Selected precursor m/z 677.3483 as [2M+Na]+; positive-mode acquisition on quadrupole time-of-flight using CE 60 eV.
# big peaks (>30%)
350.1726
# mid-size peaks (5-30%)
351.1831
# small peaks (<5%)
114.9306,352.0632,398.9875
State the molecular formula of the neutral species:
C16H21N7O
